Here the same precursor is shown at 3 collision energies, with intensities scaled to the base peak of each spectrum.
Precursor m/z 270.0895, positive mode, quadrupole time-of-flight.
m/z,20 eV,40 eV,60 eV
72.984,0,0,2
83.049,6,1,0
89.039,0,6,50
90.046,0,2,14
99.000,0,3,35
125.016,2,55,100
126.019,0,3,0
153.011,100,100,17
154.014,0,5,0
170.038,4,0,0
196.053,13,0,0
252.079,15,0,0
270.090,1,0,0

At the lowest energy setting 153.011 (C8H6ClO+) is the base peak; at the highest, 125.016 (C7H6Cl+) is.
Identify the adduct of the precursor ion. [M+H]+. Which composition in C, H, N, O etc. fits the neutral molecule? C13H16ClNO3. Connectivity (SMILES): Cc1cccc(C(=O)NC(C)C(C)C(=O)O)c1Cl.
